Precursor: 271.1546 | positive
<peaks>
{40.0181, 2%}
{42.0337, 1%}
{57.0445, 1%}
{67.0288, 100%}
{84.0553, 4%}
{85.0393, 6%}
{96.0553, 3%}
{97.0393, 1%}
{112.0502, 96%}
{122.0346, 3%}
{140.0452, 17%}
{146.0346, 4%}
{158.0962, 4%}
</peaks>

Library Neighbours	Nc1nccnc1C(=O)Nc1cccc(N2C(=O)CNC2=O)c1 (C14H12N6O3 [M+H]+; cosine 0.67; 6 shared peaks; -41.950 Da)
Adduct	[M+H]+
Neutral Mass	270.1481
Formula	C15H18N4O
Smiles	Cc1cccc(C(C)C)c1NC(=O)c1cnc(N)cn1
Name	5-amino-N-[2-methyl-6-(propan-2-yl)phenyl]pyrazine-2-carboxamide
Instrument	Orbitrap ID-X
Collision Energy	NCE 60
